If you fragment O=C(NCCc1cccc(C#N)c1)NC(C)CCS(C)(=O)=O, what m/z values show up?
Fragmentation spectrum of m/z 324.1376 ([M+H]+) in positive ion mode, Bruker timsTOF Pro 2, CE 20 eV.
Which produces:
152.074; 100
147.092; 42
135.048; 36
81.001; 19
130.066; 10
178.054; 4
324.138; 2
Ion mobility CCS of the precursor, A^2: 169.4
